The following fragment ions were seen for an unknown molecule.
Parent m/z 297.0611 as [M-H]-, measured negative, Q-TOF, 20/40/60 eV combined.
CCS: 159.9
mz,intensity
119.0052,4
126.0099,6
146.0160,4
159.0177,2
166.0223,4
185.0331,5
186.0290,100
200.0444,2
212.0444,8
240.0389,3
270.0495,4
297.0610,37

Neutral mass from [M-H]-: 297.0611 + 1.0073 = 298.0684 Da.
formula_candidates=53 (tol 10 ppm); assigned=C12H9F3N4O2; error=+2.1 ppm; rdbe=9
So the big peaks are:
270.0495 C11H7F3N3O2-, loss of hydrogen cyanide (CHN)
240.0389 C10H5F3N3O-, loss of C2H3NO
212.0444 C9H5F3N3-, loss of C3H3NO2
186.0290 C7H3F3N3-, loss of C5H5NO2
185.0331 C8H4F3N2-, loss of C4H4N2O2
166.0223 C7H2F2N3-, loss of C5H6FNO2
146.0160 C7HFN3-, loss of C5H7F2NO2
Each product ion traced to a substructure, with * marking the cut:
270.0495 *c1nc(NC2CC(=O)N(C)C2=O)ccc1C(F)(F)F
212.0444 *CC(*)Nc1ccc(C(F)(F)F)c(C#N)n1
186.0290 *Nc1ccc(C(F)(F)F)c(C#N)n1
Assigned: 6-[(1-methyl-2,5-dioxopyrrolidin-3-yl)amino]-3-(trifluoromethyl)pyridine-2-carbonitrile / C12H9F3N4O2 / CN1C(=O)CC(Nc2ccc(C(F)(F)F)c(C#N)n2)C1=O
Isomeric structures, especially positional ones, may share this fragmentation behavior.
